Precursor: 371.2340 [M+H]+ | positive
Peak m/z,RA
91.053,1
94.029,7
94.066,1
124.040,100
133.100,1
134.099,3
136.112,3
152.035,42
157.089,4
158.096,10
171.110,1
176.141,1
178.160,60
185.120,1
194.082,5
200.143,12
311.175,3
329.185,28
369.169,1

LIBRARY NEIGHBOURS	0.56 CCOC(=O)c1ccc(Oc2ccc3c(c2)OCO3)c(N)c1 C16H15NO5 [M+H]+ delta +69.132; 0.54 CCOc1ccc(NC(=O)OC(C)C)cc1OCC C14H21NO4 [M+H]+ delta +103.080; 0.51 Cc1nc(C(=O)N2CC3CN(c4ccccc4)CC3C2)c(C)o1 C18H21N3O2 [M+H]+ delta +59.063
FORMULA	C22H30N2O3
FRAGMENTS	178.160 C12H20N+, 152.035 C7H6NO3+, 124.040 C6H6NO2+
SMILES	CC(C)Oc1ncccc1OCC(=O)Nc1c(C(C)C)cccc1C(C)C
INSTRUMENT	Bruker timsTOF Pro 2
COLLISION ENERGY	20/40/60 eV combined
CCS	188.5
